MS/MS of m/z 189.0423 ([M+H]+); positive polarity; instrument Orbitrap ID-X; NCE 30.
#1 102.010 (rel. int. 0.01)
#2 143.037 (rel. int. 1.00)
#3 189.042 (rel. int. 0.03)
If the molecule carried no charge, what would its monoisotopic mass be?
188.0353
Molecular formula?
C7H9ClN2O2
Determine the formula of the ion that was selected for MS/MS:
C7H10ClN2O2+
Tentative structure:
Cc1c(Cl)cnn1C(C)C(=O)O
